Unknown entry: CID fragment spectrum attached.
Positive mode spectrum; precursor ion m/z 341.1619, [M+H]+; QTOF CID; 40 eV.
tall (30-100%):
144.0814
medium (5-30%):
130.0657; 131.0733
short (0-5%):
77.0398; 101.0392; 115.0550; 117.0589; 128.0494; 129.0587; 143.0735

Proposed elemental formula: C18H20N4O3. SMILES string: C#Cc1cccc(N(C)CC(=O)Nc2c(C(=O)OCC)cnn2C)c1.
